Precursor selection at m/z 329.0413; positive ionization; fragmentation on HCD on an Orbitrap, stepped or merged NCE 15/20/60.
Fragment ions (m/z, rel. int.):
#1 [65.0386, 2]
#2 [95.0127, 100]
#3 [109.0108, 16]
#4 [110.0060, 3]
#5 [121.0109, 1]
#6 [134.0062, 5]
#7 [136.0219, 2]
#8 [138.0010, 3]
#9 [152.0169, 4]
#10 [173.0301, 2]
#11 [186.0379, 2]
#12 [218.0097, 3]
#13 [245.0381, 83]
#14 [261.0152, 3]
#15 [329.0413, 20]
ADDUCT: [M+H]+
NEUTRAL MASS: 328.0340
CANDIDATE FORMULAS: C16H12N2O2S2 (0.0 ppm), C8H5F5N6O3 (-0.9 ppm), C18H7F3O3 (-2.1 ppm), C9H10ClN8O2P (-3.8 ppm); 55 CHNOPSFCl formulas within 5 ppm
FORMULA: C16H12N2O2S2
FRAGMENTS: 245.0381 C12H9N2O2S+, 152.0169 C7H6NOS+, 134.0062 C7H4NS+, 109.0108 C6H5S+, 95.0127 C5H3O2+
RDBE: 12
SMILES: O=C(c1ccco1)N1N=C(c2cccs2)CC1c1cccs1
